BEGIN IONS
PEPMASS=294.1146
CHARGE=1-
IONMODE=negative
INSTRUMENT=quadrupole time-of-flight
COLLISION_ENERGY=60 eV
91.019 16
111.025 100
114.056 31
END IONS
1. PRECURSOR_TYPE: [M-H]-
2. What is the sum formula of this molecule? C15H18FNO4
3. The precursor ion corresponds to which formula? C15H17FNO4-
4. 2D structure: c1c(F)cccc1OCCCC(=O)N1CCCC1C(=O)O
